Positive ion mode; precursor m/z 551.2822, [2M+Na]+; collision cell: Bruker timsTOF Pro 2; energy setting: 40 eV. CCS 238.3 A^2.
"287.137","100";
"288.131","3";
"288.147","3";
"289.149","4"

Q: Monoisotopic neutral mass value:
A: 264.1474
Q: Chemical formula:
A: C14H20N2O3
Q: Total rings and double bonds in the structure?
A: 6
